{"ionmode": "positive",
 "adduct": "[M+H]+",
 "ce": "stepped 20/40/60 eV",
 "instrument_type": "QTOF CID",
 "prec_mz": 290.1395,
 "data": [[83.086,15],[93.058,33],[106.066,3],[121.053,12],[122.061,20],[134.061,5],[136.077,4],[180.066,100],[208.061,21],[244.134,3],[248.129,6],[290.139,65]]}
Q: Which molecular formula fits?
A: C16H19NO4
Q: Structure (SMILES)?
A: c1cc(OCC(=O)O)cc(C)c1NC(=O)CC1C=CCC1
